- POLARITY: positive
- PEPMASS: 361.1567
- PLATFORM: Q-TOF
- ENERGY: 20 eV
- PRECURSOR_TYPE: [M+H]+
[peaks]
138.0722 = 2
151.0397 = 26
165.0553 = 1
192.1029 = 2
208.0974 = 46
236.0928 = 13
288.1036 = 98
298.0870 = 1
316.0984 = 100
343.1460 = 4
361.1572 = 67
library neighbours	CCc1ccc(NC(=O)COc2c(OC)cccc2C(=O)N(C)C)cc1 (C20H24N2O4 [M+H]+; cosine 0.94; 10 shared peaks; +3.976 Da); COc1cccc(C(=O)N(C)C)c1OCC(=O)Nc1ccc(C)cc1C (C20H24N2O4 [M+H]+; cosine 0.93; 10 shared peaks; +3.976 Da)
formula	C19H21FN2O4
smiles	COc1cccc(C(=O)N(C)C)c1OCC(=O)Nc1ccc(C)c(F)c1
